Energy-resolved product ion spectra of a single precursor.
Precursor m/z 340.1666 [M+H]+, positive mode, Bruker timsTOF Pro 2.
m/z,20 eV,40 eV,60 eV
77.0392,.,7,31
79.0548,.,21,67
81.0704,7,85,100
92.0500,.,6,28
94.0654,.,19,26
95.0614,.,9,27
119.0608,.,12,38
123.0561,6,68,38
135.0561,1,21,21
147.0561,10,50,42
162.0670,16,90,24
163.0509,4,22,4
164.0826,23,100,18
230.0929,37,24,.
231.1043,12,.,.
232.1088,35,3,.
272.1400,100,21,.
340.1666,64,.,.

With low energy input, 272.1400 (C15H18N3O2+) is the prominent product ion; with high energy input, 81.0704 (C6H9+) is.
Question: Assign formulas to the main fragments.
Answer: 272.1400 C15H18N3O2+; 232.1088 C12H14N3O2+; 230.0929 C12H12N3O2+; 164.0826 C8H10N3O+; 162.0670 C8H8N3O+; 147.0561 C8H7N2O+; 123.0561 C6H7N2O+; 95.0614 C5H7N2+
Question: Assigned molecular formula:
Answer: C19H21N3O3
Question: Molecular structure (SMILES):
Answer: O=C(Nc1ccc(OCc2noc(C3CC3)n2)cc1)C1CC=CCC1
